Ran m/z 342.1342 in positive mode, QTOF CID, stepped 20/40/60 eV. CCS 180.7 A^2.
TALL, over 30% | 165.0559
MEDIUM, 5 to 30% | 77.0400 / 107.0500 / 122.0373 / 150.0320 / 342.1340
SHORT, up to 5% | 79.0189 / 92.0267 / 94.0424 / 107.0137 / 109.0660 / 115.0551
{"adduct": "[M+H]+", "formula": "C19H19NO5", "smiles": "COc1ccc(OC)c(C(=O)N2CCc3c(cccc3C(=O)O)C2)c1"}
